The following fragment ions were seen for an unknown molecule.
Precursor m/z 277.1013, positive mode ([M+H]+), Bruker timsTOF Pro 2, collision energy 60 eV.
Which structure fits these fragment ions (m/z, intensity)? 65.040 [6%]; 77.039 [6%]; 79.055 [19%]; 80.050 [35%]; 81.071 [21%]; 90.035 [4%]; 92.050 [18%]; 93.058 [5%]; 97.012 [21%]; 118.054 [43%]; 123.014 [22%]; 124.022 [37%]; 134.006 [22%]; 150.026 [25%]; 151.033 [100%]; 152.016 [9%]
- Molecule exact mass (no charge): 276.0932
- Best-matching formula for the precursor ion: C14H17N2O2S+
- Note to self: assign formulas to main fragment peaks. 151.033 C7H7N2S+; 150.026 C7H6N2S+; 134.006 C7H4NS+; 92.050 C6H6N+; 81.071 C6H9+; 80.050 C5H6N+; 79.055 C6H7+; 65.040 C5H5+
- Deduce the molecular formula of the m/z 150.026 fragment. C7H6N2S+
- Precursor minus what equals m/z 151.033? C7H10O2
- What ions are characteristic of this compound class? 77.039 = phenyl
- What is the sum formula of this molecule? C14H16N2O2S
- Sum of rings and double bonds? 8
- What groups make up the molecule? amide; alcohol; benzene ring; thiazole
- SMILES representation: O=C(Nc1ccc2ncsc2c1)C1CCC(O)CC1
